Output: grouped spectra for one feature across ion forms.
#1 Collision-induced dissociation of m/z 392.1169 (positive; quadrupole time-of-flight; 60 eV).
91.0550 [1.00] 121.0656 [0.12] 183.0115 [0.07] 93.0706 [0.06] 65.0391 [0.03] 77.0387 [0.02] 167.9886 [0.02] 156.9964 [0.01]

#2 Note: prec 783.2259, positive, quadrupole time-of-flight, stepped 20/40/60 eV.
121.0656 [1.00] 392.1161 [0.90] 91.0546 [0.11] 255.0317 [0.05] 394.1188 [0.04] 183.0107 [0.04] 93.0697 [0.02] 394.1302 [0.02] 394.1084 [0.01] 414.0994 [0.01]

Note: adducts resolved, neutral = 391.1096 from 392.1169 as [M+H]+; 391.1093 from 783.2259 as [2M+H]+.
- What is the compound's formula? C19H21NO6S
- Fragmentation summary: from the [M+H]+ precursor, 183.0115 C8H7O3S+; 121.0656 C8H9O+; 93.0706 C7H9+; 91.0550 C7H7+; 65.0391 C5H5+
- Structure, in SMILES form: COc1ccccc1CNC(=O)CCS(=O)(=O)c1ccc2c(c1)OCCO2
